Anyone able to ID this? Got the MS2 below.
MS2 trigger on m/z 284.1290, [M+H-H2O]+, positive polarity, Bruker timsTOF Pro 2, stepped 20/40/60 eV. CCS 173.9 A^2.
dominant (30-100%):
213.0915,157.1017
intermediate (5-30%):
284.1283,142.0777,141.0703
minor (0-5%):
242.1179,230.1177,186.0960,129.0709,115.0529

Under [M+H-H2O]+, neutral M equals 284.1290 + 17.0033 = 301.1323 Da.
Accurate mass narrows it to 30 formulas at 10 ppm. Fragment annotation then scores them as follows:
C17H19NO4 +2.9 ppm, 97%
C11H20N5O3P +6.3 ppm, 97%
C10H16FN7O3 +8.0 ppm, 97%
Equal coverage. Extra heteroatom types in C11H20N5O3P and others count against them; C17H19NO4 stands (+2.9 ppm, RDBE 9).
Annotated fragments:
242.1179 C15H16NO2+, loss of C2H2O
213.0915 C14H13O2+, loss of C3H5NO
157.1017 C12H13+, loss of C5H5NO3
142.0777 C11H10+, loss of C6H8NO3
141.0703 C11H9+, loss of C6H9NO3
Pieces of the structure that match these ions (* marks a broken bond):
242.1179 *CNC(=O)c1ccc(-c2cccc(C(C)C)c2)o1
213.0915 *C(=O)c1ccc(-c2cccc(C(C)C)c2)o1
Formula C17H19NO4 - structure CC(C)c1cccc(-c2ccc(C(=O)NCCC(=O)O)o2)c1.
